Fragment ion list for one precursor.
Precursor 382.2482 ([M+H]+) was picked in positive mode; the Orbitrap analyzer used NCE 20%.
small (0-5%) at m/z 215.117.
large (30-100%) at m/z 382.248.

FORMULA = C23H31N3O2
SMILES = CC1(C2CC2)CCN(C(=O)C(=O)Nc2ccc(N3CC4CCC3C4)cc2)CC1
